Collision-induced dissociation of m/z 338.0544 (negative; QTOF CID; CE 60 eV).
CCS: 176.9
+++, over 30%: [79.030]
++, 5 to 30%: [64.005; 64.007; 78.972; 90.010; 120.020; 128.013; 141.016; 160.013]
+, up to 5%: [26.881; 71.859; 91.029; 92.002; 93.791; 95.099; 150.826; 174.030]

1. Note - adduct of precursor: [M-H]-
2. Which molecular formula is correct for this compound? C10H12F3N5O3S
3. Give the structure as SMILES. Cn1cc(-c2noc(CCNS(C)(=O)=O)n2)c(C(F)(F)F)n1
